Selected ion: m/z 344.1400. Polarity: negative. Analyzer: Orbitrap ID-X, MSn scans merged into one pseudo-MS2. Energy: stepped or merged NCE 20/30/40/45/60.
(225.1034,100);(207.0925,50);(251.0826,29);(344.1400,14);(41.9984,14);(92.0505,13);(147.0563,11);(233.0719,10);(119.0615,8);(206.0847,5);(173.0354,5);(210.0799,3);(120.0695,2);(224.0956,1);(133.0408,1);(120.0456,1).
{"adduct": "[M-H]-", "formula": "C21H19N3O2", "smiles": "Cc1cc(NC(=O)Nc2ccccc2)ccc1NC(=O)c1ccccc1"}
